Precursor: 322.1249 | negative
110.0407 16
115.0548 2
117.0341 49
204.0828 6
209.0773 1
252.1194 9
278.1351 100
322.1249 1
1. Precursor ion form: [M-H]-
2. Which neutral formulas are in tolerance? C14H26ClNO3S (0.0 ppm), C20H18FNO2 (+0.1 ppm), C13H18FN7S (-2.1 ppm), C9H21ClF3N5O2 (-4.4 ppm); 21 CHNOPSFCl formulas within 5 ppm
3. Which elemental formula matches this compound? C20H18FNO2
4. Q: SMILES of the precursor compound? CC(C)c1cc(O)c(-c2ccccc2)c(=O)n1-c1ccc(F)cc1
5. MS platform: Orbitrap ID-X
6. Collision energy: NCE 45%
